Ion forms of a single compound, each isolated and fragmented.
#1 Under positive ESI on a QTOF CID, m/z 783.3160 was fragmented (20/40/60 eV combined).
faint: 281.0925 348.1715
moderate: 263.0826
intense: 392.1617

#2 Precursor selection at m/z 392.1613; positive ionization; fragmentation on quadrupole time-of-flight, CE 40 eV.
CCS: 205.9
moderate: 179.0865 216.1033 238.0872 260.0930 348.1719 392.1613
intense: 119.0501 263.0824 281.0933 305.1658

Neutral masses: 391.1544 from 783.3160 as [2M+H]+, 391.1540 from 392.1613 as [M+H]+.
- Formula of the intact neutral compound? C22H21N3O4
- Label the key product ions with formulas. from the [M+H]+ precursor, 348.1719 C21H22N3O2+; 263.0824 C16H11N2O2+; 216.1033 C13H14NO2+
- Predicted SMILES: Cc1ccc(-c2nnc(-c3ccc(C(=O)N4CCCCC4C(=O)O)cc3)o2)cc1
